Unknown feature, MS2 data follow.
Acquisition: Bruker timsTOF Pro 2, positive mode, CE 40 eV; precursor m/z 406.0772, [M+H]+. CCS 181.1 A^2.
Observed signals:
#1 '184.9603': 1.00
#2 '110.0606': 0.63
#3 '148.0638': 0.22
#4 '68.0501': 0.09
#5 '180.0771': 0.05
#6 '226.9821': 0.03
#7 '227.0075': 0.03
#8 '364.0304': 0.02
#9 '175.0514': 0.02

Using [M+H]+, the arithmetic 406.0772 - 1.0073 gives 405.0699 Da for M.
Allowing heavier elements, C18H20BrN3O3 fits at +2.8 ppm (RDBE 10).
Breaking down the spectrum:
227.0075 C10H12BrO+, loss of C8H9N3O2
226.9821 C8H8BrN2O+, loss of C10H13NO2
184.9603 C7H6BrO+, loss of C11H15N3O2
180.0771 C8H10N3O2+, loss of C10H11BrO
110.0606 C6H8NO+, loss of C12H13BrN2O2
68.0501 C4H6N+, loss of C14H15BrN2O3
Product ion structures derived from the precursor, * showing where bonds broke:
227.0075 *Cc1ccc(OC(C)C)c(Br)c1
184.9603 *Cc1ccc(O*)c(Br)c1
180.0771 *c1noc(Cc2c(C)noc2C)n1
110.0606 *Cc1c(C)noc1C
Here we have 3-{[3-bromo-4-(propan-2-yloxy)phenyl]methyl}-5-[(3,5-dimethyl-1,2-oxazol-4-yl)methyl]-1,2,4-oxadiazole, C18H20BrN3O3, whose SMILES is Cc1noc(C)c1Cc1nc(Cc2ccc(OC(C)C)c(Br)c2)no1.
